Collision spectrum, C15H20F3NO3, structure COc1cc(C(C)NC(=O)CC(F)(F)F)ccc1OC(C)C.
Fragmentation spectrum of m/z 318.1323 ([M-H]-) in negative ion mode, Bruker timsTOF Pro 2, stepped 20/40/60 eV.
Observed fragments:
strong (>30%): 234.113 148.041 191.058 318.132 133.017 165.091
medium (5-30%): 107.014 149.060 206.118 134.036 122.036 150.068
weak (<5%): 161.013 79.021 177.093
CCS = 176.3
